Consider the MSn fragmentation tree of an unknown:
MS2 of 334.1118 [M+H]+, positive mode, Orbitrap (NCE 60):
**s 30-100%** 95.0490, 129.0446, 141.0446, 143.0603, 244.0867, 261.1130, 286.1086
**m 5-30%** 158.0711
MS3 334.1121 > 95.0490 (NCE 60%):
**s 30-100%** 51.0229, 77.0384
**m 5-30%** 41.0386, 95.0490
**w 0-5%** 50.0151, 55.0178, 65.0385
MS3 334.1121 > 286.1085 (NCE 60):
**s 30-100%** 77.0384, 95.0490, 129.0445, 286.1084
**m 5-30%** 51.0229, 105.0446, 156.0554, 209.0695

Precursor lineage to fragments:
C18H16N5S+ -(CH4S)-> C17H12N5+
{"formula": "C18H15N5S", "smiles": "CSc1nc(Nc2ccccc2)c2cnn(-c3ccccc3)c2n1"}
